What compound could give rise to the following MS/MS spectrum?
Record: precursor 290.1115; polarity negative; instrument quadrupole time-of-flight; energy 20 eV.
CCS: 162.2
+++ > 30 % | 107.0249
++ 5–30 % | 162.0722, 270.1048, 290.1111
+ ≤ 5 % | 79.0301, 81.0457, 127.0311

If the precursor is [M-H]-, then M = 290.1115 + 1.0073 = 291.1188 Da.
Candidates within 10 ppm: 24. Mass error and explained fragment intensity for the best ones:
C15H15F2N3O +1.6 ppm, 100%
C12H16F3N3O2 -2.4 ppm, 100%
C13H20F2NO2P -4.1 ppm, 100%
C8H12F3N9 +6.9 ppm, 99%
C10H18FN5O2S +7.7 ppm, 100%
Explained-intensity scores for C15H15F2N3O and C12H16F3N3O2 are indistinguishable; the molecular formula is C15H15F2N3O (+1.6 ppm, RDBE 9).
The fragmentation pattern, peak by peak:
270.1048 C15H13FN3O-, loss of hydrogen fluoride (FH)
162.0722 C10H9FN-, loss of C5H5FN2O
107.0249 C5H3N2O-, loss of C10H11F2N
81.0457 C4H5N2-, loss of C11H9F2NO
79.0301 C4H3N2-, loss of C11H11F2NO
Give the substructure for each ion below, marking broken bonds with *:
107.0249 *C(=O)Cc1ccn[nH]1
81.0457 *Cc1ccn[nH]1
79.0301 *Cc1ccn[nH]1
Everything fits N-{[1-(2,4-difluorophenyl)cyclopropyl]methyl}-2-(1H-pyrazol-5-yl)acetamide, C15H15F2N3O, SMILES O=C(Cc1ccn[nH]1)NCC1(c2ccc(F)cc2F)CC1.
